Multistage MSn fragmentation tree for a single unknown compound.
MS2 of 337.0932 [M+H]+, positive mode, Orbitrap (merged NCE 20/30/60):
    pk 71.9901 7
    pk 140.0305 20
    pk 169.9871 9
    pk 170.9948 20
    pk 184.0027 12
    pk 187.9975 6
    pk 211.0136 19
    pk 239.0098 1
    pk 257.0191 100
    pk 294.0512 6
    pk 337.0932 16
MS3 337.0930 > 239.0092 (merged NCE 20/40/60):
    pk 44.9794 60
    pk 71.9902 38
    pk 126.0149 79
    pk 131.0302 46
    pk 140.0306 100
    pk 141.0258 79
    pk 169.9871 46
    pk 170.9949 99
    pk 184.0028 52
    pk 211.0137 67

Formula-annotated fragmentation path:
C15H15F2N4OS+ -(C5H10N2)-> C10H5F2N2OS+
Q: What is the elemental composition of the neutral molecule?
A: C15H14F2N4OS
Q: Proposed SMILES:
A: CC(C#N)CN(C)C(=O)c1csc(Nc2cc(F)cc(F)c2)n1
